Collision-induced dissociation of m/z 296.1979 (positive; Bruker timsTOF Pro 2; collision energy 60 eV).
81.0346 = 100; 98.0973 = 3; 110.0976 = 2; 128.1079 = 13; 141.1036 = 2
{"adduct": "[M+H]+", "formula": "C15H25N3O3", "fragments": "128.1079 C7H14NO+; 81.0346 C5H5O+", "smiles": "CC1CN(CCCNC(=O)NCc2ccco2)CC(C)O1"}
